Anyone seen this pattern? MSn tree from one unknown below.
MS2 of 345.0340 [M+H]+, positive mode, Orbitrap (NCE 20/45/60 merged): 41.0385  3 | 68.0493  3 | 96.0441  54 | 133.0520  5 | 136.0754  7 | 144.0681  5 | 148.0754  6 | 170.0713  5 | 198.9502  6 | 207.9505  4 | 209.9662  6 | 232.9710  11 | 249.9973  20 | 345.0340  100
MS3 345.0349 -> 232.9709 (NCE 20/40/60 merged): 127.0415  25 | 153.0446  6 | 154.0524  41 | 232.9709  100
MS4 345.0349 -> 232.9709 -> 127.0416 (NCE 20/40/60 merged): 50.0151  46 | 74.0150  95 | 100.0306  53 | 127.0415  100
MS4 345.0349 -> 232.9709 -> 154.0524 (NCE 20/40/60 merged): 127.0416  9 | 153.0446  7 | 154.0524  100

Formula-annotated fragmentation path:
C15H14BrN4O+ -(C5H8N2O)-> C10H6BrN2+ -(Br)-> C10H6N2+
1. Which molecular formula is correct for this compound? C15H13BrN4O
2. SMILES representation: N#Cc1cc(Br)cnc1N1CC(COc2cccnc2)C1
